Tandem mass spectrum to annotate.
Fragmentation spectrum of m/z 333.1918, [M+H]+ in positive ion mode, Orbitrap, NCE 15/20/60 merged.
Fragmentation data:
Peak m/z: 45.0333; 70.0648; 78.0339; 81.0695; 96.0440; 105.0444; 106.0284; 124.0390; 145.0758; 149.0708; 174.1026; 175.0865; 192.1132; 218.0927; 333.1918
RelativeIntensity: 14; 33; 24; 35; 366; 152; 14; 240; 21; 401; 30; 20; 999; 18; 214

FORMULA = C17H24N4O3
SMILES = c1cccnc1C(=O)N1CCN(C(=O)NC2CCC(O)CC2)CC1
